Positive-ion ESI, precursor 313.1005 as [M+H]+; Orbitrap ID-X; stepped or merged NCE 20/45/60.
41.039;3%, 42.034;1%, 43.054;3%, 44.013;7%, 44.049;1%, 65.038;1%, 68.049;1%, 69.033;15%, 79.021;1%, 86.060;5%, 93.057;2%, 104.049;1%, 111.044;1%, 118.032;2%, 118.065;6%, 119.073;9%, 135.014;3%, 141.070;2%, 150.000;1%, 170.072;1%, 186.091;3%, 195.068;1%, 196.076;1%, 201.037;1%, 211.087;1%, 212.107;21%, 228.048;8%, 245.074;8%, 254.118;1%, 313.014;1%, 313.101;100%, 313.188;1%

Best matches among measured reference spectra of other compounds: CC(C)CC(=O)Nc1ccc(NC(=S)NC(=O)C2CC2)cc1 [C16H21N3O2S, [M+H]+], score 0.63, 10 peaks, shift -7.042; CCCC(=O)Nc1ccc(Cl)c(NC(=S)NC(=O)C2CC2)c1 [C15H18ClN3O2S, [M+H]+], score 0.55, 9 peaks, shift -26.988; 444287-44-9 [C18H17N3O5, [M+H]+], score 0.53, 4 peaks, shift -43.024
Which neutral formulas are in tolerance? C17H16N2O2S (-0.1 ppm), C9H18ClFN6OS (-1.0 ppm), C12H19F2O5P (-1.9 ppm), C25H12 (-2.2 ppm), C14H17FN2O3S (-3.7 ppm); 28 CHNOPSFCl formulas within 5 ppm
Give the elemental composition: C17H16N2O2S
Ion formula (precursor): C17H17N2O2S+
Putative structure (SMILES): CC1CC(=O)NC(=S)N1c1ccc(Oc2ccccc2)cc1
